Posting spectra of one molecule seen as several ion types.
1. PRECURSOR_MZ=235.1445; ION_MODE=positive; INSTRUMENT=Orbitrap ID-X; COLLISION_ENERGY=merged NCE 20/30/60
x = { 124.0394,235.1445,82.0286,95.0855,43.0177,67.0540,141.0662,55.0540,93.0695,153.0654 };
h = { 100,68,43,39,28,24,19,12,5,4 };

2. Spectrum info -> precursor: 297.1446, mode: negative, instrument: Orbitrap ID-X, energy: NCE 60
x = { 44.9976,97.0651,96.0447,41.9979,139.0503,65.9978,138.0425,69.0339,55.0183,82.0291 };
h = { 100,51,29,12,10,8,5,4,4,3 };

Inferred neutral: 252.1478 from 235.1445 as [M+H-H2O]+; 252.1464 from 297.1446 as [M+HCOO]-
Question: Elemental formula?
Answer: C13H20N2O3
Question: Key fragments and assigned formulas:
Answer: from the [M+HCOO]- precursor, 139.0503 C6H7N2O2-; 138.0425 C6H6N2O2-; 97.0651 C6H9O-; 96.0447 C5H6NO-; 41.9979 CNO-
Question: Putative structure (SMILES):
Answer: Cc1noc(C)c1C(=O)NCC1(CO)CCCC1
